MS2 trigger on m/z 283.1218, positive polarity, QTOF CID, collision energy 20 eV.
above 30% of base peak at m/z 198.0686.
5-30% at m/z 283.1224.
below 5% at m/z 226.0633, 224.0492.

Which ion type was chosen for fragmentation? [M+H]+. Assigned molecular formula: C14H19ClN2O2. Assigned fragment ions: 226.0633 C11H13ClNO2+, 198.0686 C10H13ClNO+. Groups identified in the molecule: amide; primary amine; benzene ring; morpholine; aryl chloride. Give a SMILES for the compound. CCC(N)C(=O)N1CCOC(c2ccccc2Cl)C1.
